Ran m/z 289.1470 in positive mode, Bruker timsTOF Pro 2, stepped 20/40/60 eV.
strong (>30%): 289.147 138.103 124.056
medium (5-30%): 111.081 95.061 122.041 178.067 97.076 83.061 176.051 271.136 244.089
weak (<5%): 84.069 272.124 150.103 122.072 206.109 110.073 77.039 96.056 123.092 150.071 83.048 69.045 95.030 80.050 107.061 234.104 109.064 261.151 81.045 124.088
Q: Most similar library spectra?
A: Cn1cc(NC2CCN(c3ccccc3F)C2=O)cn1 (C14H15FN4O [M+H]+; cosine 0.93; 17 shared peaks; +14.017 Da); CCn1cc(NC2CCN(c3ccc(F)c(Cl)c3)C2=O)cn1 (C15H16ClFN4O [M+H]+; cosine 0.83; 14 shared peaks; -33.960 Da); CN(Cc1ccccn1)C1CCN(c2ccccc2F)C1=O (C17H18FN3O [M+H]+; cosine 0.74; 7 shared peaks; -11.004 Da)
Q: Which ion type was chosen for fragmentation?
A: [M+H]+
Q: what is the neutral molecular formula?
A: C15H17FN4O
Q: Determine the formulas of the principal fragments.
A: 271.136 C15H16FN4+; 244.089 C13H11FN3O+; 178.067 C10H9FNO+; 176.051 C10H7FNO+; 124.056 C7H7FN+; 122.041 C7H5FN+; 97.076 C5H9N2+; 83.061 C4H7N2+
Q: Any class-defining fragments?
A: 77.039 = phenyl
Q: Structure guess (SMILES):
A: CCn1cc(NC2CCN(c3ccccc3F)C2=O)cn1
